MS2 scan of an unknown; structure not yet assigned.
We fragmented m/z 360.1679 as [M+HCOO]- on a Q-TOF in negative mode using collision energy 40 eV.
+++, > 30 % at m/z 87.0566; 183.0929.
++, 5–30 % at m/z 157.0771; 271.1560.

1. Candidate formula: C16H21N5O2
2. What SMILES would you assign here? Cc1c(C(C)NC(=O)C(C)NC(N)=O)cnn1-c1ccccc1
